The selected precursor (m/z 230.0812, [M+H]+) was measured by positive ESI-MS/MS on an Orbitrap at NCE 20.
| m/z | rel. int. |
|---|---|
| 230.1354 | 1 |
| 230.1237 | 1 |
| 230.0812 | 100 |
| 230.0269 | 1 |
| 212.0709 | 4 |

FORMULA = C13H11NO3
GROUPS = carboxylic acid, benzene ring, pyridine
SMILES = c1(-c2cc(C(=O)O)c(=O)[nH]c2C)ccccc1
